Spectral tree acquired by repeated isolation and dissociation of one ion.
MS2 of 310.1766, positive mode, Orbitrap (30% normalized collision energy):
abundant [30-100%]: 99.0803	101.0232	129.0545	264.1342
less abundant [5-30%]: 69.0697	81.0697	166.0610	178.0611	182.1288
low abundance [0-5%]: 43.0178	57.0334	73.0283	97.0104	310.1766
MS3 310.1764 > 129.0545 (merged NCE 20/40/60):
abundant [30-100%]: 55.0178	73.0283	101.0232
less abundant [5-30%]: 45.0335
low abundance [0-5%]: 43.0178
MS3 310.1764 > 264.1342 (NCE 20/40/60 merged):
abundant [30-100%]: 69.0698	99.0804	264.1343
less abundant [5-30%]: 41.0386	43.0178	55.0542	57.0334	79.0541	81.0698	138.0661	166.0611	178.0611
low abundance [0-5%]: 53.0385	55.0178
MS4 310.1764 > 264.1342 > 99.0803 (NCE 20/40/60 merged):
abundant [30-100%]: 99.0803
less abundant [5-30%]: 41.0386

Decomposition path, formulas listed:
C15H24N3O4+ -(C9H15N3O)-> C6H9O3+
C15H24N3O4+ -(C2H6O)-> C13H18N3O3+ -(C7H7N3O2)-> C6H11O+
{"adduct": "[M+H]+", "formula": "C15H23N3O4", "smiles": "CCOC(=O)CCC(=O)Nc1cnn(CC2CCOCC2)c1"}
